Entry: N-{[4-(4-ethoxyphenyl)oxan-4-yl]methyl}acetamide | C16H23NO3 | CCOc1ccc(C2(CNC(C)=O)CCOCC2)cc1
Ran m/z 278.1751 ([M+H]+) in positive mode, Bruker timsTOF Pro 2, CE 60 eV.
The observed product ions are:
77.0385/35(C6H5+)  79.0540/14(C6H7+)  91.0547/13(C7H7+)  107.0497/100(C7H7O+)  115.0546/16(C9H7+)  117.0699/13(C9H9+)  127.0545/23(C10H7+)  131.0497/16(C9H7O+)  132.0570/15(C9H8O+)  144.0563/11(C10H8O+)  145.0644/10(C10H9O+)
Ion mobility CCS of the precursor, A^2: 168.1
